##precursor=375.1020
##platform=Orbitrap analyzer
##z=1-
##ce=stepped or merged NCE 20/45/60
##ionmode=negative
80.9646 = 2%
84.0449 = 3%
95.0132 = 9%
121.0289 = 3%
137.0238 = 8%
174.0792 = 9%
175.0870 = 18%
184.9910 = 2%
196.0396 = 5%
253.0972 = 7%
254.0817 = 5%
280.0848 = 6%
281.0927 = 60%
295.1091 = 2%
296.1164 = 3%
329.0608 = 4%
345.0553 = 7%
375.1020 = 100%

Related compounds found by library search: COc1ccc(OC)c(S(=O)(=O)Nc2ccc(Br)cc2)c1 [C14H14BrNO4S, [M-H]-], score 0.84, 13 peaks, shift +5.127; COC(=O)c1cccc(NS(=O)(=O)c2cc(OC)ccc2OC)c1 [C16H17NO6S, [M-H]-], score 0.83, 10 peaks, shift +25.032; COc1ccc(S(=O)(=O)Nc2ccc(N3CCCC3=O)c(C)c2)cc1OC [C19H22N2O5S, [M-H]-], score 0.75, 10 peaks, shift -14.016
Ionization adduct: [M-H]-
Give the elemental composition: C18H20N2O5S
Fragmentation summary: 345.0553 C16H13N2O5S-, 329.0608 C16H13N2O4S-, 175.0870 C10H11N2O-, 174.0792 C10H10N2O-, 121.0289 C7H5O2-
Annotated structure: COc1ccc(OC)c(S(=O)(=O)Nc2cccc(N3CCCC3=O)c2)c1
